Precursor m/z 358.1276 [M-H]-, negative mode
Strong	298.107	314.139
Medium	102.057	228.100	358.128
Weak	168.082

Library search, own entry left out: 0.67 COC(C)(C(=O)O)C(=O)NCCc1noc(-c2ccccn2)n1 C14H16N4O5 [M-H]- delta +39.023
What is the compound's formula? C17H20F3NO4
Which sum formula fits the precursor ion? C17H19F3NO4-
Which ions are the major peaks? 314.139 C16H19F3NO2-, 298.107 C15H15F3NO2-, 228.100 C12H13F3N-, 102.057 C4H8NO2-
Count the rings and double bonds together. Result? 7
Substructure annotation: carboxylic acid; amide; methoxy; benzene ring; trifluoromethyl
Deduced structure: O=C(O)C(C)(OC)C(=O)NC1CCCC1c1ccccc1C(F)(F)F
Instrument: Bruker timsTOF Pro 2
Collision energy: 20 eV
CCS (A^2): 177.0
